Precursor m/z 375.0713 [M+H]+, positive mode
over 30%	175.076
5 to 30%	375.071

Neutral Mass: 374.0630
Formula: C18H19BrN2O2
Fragments: 175.076 C11H11O2+
Groups: amide, benzene ring, pyridine, aryl bromide
Smiles: CC(NC(=O)c1ccc2c(c1)C(C)(C)CO2)c1ccc(Br)cn1
Instrument: Bruker timsTOF Pro 2
Collision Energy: 20 eV
Ccs: 186.6
